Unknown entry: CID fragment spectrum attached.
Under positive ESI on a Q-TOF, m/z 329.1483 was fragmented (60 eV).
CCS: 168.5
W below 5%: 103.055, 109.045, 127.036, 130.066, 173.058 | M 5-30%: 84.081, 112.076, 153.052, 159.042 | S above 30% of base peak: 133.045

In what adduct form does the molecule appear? [M+H]+. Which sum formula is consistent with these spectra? C16H19F3N2O2. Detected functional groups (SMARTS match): amide, lactam, benzene ring, trifluoromethyl. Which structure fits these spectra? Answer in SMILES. CC1NC(=O)CCC1NC(=O)CCc1ccccc1C(F)(F)F.
